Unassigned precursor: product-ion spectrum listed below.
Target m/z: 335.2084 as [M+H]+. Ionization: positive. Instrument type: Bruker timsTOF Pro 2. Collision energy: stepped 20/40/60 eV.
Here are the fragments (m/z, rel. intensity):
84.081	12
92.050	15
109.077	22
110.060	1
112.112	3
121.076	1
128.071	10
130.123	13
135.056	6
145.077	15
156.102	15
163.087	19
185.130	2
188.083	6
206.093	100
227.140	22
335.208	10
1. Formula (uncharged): C17H26N4O3
2. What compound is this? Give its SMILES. CCOC1CCN(C(=O)NCCC(=O)Nc2ccc(C)cn2)CC1
